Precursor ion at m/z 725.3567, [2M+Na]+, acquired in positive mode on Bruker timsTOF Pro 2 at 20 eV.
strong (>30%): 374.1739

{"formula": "C22H25NO3"}
